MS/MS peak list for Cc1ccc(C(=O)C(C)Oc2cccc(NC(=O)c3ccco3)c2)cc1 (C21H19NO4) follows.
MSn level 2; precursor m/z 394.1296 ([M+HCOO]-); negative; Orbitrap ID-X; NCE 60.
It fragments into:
(44.9976 76)
(134.0240 32)
(144.0447 16)
(147.0318 48)
(172.0395 61)
(173.0473 100)
(200.0343 92)
(201.0421 71)
